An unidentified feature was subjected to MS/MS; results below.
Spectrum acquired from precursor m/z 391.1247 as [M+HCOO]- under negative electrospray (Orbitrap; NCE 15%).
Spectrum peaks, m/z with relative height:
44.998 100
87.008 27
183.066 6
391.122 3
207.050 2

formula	C15H22O9
smiles	COc1cc(COC2OC(CO)C(O)C(O)C2O)cc(OC)c1O
